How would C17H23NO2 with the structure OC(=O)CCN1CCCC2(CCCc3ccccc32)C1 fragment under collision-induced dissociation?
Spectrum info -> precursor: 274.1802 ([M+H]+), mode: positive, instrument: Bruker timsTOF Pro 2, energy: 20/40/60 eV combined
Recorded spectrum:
91.0547/13.8(C7H7+) 115.0546/9.3(C9H7+) 117.0703/16.0(C9H9+) 127.0546/4.4(C10H7+) 128.0623/21.5(C10H8+) 129.0700/16.7(C10H9+) 131.0859/27.0(C10H11+) 141.0704/4.3(C11H9+) 142.0780/2.1(C11H10+) 143.0858/14.9(C11H11+) 157.1015/2.3(C12H13+) 185.1329/2.3(C14H17+) 214.1595/7.3(C15H20N+) 274.1809/100.0(C17H24NO2+)
CCS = 165.3
